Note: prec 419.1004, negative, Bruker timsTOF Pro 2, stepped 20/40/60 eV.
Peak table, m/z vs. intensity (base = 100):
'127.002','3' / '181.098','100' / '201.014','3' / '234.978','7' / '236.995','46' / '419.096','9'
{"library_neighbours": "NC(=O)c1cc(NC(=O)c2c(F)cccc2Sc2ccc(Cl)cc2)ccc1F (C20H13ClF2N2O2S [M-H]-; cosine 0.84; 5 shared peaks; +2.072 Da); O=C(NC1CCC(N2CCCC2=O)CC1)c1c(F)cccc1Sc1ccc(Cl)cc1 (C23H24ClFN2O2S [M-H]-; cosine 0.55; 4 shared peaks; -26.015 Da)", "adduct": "[M-H]-", "formula": "C21H22ClFN2O2S", "fragments": "236.995 C12H7ClFS-; 234.978 C12H5ClFS-; 181.098 C9H13N2O2-", "rdbe": "11", "name": "2-[(4-chlorophenyl)sulfanyl]-N-(4-acetamidocyclohexyl)-6-fluorobenzamide", "smiles": "CC(=O)NC1CCC(NC(=O)c2c(F)cccc2Sc2ccc(Cl)cc2)CC1"}
